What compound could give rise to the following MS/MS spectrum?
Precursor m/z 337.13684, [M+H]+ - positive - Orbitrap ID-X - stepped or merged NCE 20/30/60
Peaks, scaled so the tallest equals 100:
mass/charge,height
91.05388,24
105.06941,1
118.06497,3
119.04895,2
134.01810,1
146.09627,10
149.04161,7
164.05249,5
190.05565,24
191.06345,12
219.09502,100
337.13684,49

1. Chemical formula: C20H20N2OS
2. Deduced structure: CCN(C(=O)Cc1ccccc1)c1nc(-c2ccc(C)cc2)cs1
